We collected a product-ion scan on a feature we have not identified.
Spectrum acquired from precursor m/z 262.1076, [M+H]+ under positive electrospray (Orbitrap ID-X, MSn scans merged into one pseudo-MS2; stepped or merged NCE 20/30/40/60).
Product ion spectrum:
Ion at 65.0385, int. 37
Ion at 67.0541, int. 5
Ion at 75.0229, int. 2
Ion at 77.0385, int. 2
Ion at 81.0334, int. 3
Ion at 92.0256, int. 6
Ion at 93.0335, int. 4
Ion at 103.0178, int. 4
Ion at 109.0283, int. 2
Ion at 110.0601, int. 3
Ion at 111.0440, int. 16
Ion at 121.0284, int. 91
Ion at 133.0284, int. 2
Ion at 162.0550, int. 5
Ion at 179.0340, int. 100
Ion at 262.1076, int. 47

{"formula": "C14H15NO4", "smiles": "O=C(O)COc1ccc(C(=O)N2CC=CCC2)cc1"}
